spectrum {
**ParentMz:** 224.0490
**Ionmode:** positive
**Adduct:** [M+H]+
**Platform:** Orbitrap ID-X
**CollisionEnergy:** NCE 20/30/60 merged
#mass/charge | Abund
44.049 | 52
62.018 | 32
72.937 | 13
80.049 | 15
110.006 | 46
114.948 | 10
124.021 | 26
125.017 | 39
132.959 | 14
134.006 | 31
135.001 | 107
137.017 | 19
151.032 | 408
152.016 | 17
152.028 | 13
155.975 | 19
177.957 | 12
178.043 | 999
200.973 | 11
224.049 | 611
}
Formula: C9H9N3O2S
Smiles: c12ccsc1ncnc2NC(C)C(=O)O
